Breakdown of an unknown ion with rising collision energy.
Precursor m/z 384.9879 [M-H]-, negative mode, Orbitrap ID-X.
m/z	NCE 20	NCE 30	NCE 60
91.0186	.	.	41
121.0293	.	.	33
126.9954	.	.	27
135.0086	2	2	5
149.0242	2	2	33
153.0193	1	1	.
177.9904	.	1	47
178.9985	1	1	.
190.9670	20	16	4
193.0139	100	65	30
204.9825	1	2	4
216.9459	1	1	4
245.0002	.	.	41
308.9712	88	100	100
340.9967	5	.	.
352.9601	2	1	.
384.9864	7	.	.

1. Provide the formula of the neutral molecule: C16H12Cl2O7
2. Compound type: Benzophenones
3. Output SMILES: COc1c(Cl)c(C)c(Cl)c(O)c1C(=O)c1c(O)cc(O)cc1C(=O)O
4. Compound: 2-(3,5-dichloro-2-hydroxy-6-methoxy-4-methylbenzoyl)-3,5-dihydroxybenzoic acid
